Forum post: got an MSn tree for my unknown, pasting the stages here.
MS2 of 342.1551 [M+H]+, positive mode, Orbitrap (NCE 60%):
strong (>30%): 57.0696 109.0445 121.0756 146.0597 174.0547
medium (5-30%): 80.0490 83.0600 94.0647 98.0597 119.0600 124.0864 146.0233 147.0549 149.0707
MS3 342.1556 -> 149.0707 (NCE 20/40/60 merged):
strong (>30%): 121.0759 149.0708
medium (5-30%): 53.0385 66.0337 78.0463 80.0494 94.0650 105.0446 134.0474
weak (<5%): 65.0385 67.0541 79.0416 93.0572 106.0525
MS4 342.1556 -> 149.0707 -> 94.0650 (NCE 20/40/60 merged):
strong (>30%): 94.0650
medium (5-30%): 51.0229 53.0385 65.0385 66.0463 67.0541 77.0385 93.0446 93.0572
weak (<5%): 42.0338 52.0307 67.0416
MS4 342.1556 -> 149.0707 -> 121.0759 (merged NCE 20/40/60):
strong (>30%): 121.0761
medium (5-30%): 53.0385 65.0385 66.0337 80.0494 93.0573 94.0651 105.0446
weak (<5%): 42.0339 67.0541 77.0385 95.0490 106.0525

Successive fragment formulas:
C17H20N5O3+ -(C9H11N3O2)-> C8H9N2O+ -(C2HNO)-> C6H8N+
C17H20N5O3+ -(C9H11N3O2)-> C8H9N2O+ -(CO)-> C7H9N2+
Q: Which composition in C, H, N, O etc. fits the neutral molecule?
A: C17H19N5O3
Q: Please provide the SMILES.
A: CN1C(=O)CC(C(=O)Nc2cccc(C(N)=O)c2)C1c1ccnn1C
